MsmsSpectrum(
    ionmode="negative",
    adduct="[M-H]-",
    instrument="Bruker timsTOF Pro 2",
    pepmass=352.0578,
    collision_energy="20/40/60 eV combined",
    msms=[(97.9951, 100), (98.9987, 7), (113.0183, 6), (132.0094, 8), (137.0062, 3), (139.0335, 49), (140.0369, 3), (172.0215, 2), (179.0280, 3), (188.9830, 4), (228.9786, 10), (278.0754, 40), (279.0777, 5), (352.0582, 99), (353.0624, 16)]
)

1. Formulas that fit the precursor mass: C10H16F5N3OS2 (-1.2 ppm), C15H13F2N3O3S (+1.4 ppm), C14H18ClF2NO3S (-3.7 ppm), C16H16ClNO6 (-4.4 ppm), C10H22ClFNO5PS (+6.2 ppm); 123 CHNOPSFCl formulas within 10 ppm
2. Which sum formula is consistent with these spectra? C15H13F2N3O3S
3. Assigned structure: c1cn(C2CC2)c(SCC(=O)Nc2ccc3c(c2)OC(F)(F)O3)n1
